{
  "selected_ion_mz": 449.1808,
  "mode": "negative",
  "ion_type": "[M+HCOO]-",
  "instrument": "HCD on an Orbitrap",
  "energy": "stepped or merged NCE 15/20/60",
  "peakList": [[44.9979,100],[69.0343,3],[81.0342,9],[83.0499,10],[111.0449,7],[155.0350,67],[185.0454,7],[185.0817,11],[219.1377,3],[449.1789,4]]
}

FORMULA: C22H28O7
FRAGMENTS: 155.0350 C7H7O4-, 111.0449 C6H7O2-, 83.0499 C5H7O-, 81.0342 C5H5O-, 44.9979 CHO2-
CLASS: Organoheterocyclic compounds / Naphthofurans
SMILES: COC(=O)C=CC=CC(=O)OC1C=C2COC(=O)C2(O)C2(C)CCCC(C)(C)C12
